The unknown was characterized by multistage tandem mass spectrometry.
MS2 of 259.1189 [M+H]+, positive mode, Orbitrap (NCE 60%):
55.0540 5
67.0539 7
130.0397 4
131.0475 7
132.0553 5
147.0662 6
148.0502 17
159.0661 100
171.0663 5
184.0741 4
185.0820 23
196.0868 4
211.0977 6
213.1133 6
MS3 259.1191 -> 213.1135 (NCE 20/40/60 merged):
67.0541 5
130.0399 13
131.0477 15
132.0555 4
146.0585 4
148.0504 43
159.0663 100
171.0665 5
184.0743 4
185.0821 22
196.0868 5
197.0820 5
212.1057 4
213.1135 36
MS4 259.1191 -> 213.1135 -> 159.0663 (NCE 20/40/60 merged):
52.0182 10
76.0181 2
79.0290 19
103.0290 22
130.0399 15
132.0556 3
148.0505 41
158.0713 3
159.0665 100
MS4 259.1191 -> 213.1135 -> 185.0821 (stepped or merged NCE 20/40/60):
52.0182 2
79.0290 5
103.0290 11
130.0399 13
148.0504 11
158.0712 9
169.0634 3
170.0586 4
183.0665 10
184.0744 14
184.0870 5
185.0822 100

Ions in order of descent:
C13H15N4O2+ -(CH2O2)-> C12H13N4+ -(C4H6)-> C8H7N4+
C13H15N4O2+ -(CH2O2)-> C12H13N4+ -(C2H4)-> C10H9N4+
- Formula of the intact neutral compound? C13H14N4O2
- Identify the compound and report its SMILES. O=C(O)C1CCN(c2ccc3nccnc3n2)CC1
